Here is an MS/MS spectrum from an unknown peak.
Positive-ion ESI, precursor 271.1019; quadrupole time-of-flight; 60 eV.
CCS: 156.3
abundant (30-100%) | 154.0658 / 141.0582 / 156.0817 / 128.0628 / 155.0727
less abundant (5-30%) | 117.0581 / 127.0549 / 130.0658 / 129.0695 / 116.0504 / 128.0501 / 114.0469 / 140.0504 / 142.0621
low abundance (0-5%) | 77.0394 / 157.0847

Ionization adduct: [M+H]+
Give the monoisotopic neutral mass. 270.0939
Which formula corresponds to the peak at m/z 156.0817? C11H10N+
Diagnostic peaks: 77.0394 = phenyl
Formula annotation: C14H14N4S
Determine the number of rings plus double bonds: 10
Detected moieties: thioether, benzene ring, pyridine
Any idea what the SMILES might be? Cc1cc(CSc2nncn2C)c2ncccc2c1
